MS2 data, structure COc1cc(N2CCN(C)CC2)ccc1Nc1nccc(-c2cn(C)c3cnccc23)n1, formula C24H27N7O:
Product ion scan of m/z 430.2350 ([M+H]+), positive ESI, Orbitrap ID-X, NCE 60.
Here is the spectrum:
Peak m/z, intensity
58.0650, 67
70.0650, 88
71.0728, 35
72.0805, 38
327.1367, 47
339.1365, 100
341.1519, 94
345.1470, 95
